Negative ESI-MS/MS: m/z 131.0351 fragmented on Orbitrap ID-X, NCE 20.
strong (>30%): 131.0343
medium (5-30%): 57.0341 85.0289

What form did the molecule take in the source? [M-H]-. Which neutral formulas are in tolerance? C5H8O4 (+0.9 ppm). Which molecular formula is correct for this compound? C5H8O4. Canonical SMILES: O=C(O)C1(O)CCOC1.
